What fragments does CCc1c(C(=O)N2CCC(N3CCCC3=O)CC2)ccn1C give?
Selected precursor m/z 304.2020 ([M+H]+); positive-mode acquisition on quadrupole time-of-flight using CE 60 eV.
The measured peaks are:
136.0759 Th / 100 [C8H10NO+], 121.0526 Th / 39 [C7H7NO+], 108.0814 Th / 45 [C7H10N+], 108.0444 Th / 4 [C6H6NO+], 107.0737 Th / 6 [C7H9N+], 106.0651 Th / 4 [C7H8N+], 93.0579 Th / 95 [C6H7N+], 92.0501 Th / 10 [C6H6N+], 80.0502 Th / 6 [C5H6N+], 67.0425 Th / 2 [C4H5N+]
Collision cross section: 172.4
